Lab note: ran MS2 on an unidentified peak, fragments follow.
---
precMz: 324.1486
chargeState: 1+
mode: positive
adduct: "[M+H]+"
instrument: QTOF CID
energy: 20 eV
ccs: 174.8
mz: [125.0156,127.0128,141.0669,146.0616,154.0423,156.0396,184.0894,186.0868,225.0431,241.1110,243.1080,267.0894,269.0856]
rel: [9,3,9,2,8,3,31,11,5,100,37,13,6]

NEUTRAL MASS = 323.1401
PRECURSOR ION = C16H23ClN3O2+
FRAGMENTS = 267.0894 C13H16ClN2O2+; 241.1110 C12H18ClN2O+; 225.0431 C10H10ClN2O2+; 184.0894 C10H15ClN+; 154.0423 C8H9ClN+; 141.0669 C6H9N2O2+; 125.0156 C7H6Cl+
DIAGNOSTIC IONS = 125.0156 = chlorobenzyl
FORMULA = C16H22ClN3O2
RDBE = 7
GROUPS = amide; urea; benzene ring; aryl chloride
NAME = N-[(3-chlorophenyl)methyl]-2-[(cyclopropylcarbamoyl)amino]-N-(propan-2-yl)acetamide
SMILES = CC(C)N(Cc1cccc(Cl)c1)C(=O)CNC(=O)NC1CC1
